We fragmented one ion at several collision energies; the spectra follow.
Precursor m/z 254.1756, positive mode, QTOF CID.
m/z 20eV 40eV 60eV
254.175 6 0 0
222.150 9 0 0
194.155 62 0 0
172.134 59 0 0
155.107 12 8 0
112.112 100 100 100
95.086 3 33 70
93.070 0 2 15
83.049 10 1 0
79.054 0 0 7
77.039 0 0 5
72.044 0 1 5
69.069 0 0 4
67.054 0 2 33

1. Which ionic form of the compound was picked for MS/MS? [M+H]+
2. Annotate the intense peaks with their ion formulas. 194.155 C12H20NO+, 172.134 C9H18NO2+, 155.107 C9H15O2+, 112.112 C7H14N+, 95.086 C7H11+, 93.070 C7H9+, 67.054 C5H7+
3. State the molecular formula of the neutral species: C14H23NO3
4. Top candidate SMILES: COC(=O)C1(NC(=O)C2CCC2)CCCCCC1
